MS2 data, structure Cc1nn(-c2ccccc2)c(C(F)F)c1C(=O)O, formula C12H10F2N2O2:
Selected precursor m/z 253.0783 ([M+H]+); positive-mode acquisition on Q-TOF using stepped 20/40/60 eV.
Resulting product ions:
77.040	8
115.055	5
116.052	2
117.058	3
142.066	2
159.092	4
169.077	11
185.072	9
189.083	6
209.089	5
213.067	5
253.079	100
Collision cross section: 150.5
